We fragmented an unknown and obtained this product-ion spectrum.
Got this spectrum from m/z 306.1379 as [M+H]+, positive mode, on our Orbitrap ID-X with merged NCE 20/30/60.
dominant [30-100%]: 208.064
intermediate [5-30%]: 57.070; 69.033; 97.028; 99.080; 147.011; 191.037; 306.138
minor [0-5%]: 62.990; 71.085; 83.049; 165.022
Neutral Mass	305.1297
Precursor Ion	C13H24NO5S+
Fragments	208.064 C7H14NO4S+, 191.037 C7H11O4S+, 147.011 C5H7O3S+, 99.080 C6H11O+, 97.028 C5H5O2+, 83.049 C5H7O+, 69.033 C4H5O+, 57.070 C4H9+
Diagnostic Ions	57.070 = butyl cation
Formula	C13H23NO5S
Rdbe	3
Groups	ester, amide, sulfone, methoxy
Smiles	COC(=O)C1(CNC(=O)CC(C)(C)C)CC1S(C)(=O)=O
